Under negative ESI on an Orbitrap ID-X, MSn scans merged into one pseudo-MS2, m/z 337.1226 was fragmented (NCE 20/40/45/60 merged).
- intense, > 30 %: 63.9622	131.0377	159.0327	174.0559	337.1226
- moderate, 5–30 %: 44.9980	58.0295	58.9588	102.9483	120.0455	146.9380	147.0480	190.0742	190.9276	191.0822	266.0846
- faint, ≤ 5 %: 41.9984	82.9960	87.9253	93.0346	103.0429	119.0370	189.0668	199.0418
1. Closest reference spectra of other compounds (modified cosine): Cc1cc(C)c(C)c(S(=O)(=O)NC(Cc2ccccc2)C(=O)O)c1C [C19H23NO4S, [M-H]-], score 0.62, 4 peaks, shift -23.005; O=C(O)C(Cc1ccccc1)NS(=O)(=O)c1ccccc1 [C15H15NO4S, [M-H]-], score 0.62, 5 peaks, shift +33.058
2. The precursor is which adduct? [M-H]-
3. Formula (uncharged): C16H22N2O4S
4. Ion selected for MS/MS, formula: C16H21N2O4S-
5. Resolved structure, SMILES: CN1CCOc2ccc(NS(=O)(=O)C3CCCCC3)cc2C1=O
